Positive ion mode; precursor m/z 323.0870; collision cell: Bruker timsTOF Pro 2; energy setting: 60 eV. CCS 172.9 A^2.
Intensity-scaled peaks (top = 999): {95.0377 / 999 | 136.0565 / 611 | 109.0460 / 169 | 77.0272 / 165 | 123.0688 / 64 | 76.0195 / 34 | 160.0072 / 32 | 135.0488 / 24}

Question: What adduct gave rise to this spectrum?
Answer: [M+H]+
Question: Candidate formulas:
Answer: C7H17ClF2N6O2S (+2.2 ppm), C15H15FN2O3S (+3.0 ppm), C23H14S (-5.9 ppm), C10H13F3N6OS (-8.2 ppm), C10H18N4O4S2 (+8.6 ppm); 88 CHNOPSFCl formulas within 10 ppm
Question: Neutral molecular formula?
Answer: C15H15FN2O3S
Question: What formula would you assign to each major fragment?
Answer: 160.0072 C5H6NO3S+; 136.0565 C8H7FN+; 109.0460 C7H6F+
Question: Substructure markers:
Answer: 109.0460 = fluorobenzyl
Question: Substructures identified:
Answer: aniline nitrogen, sulfonamide, benzene ring, pyridine, aryl fluoride
Question: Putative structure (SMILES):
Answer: c12ccc(F)cc1N(S(=O)(=O)c1ccc(OCC)nc1)CC2
